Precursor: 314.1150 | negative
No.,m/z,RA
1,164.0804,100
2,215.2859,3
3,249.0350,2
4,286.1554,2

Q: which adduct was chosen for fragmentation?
[M-H]-
Neutral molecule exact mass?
315.1219
Which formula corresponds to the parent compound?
C16H17N3O4
What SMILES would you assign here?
CCn1cc(C(=O)N2CCOc3ccccc3C2C(=O)O)cn1
Instrument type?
Bruker timsTOF Pro 2
Energy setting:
20 eV
CCS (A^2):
249.1
